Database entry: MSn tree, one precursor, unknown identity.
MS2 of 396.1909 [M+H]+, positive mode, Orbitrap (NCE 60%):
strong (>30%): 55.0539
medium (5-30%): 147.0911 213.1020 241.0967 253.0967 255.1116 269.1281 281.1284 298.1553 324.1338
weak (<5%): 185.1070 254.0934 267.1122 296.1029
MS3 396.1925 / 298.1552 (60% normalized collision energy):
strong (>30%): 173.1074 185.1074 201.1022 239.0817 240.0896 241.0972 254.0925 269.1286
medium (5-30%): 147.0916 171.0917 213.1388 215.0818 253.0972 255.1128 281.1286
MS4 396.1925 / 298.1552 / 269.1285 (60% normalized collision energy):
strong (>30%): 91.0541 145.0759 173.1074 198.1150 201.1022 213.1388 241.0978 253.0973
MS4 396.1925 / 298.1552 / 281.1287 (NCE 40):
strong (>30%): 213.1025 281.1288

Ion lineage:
C22H26N3O4+, minus C5H6O2 gives C17H20N3O2+, minus CH3N gives C16H17N2O2+
C22H26N3O4+, minus C5H6O2 gives C17H20N3O2+, minus H3N gives C17H17N2O2+
Formula: C22H25N3O4
Smiles: O=C1Nc2nc(-c3c(O)cccc3OCC3CC3)cc(C3CCCNC3)c2CO1
